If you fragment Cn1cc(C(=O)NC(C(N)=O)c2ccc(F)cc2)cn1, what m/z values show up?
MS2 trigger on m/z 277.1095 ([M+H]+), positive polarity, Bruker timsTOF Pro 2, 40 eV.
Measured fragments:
strong (>30%): 82.029 109.040 124.056
medium (5-30%): 97.046
weak (<5%): 150.033 151.068 172.044 189.081 205.101
